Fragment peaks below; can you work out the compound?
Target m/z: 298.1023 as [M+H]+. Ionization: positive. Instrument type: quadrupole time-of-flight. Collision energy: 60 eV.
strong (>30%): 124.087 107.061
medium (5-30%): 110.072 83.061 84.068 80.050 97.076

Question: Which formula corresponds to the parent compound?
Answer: C13H16FN3O2S
Question: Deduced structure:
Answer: Cc1cc(F)ccc1S(=O)(=O)Nc1c(C)nn(C)c1C
